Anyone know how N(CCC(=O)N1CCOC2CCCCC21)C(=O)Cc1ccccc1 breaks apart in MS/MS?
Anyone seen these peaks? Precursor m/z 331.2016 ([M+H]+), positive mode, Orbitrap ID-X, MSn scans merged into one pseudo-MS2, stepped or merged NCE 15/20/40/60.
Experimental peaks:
44.0495 (20, C2H6N+), 55.0178 (10, C3H3O+), 65.0385 (6, C5H5+), 72.0444 (14, C3H6NO+), 74.0600 (6, C3H8NO+), 79.0541 (6, C6H7+), 81.0698 (16, C6H9+), 91.0542 (36, C7H7+), 120.0807 (16, C8H10N+), 142.1225 (100, C8H16NO+), 190.0862 (35, C11H12NO2+), 331.2015 (7, C19H27N2O3+)
